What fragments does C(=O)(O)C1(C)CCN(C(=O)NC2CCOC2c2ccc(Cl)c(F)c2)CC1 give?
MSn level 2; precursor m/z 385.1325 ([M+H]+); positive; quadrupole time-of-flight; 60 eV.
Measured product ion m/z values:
143.0065 / 270 <C7H5ClF+>; 142.0869 / 298 <C7H12NO2+>; 98.0970 / 1000 <C6H12N+>; 95.0500 / 182; 82.0653 / 674 <C5H8N+>; 81.0701 / 712 <C6H9+>; 79.0544 / 336 <C6H7+>; 74.0241 / 162
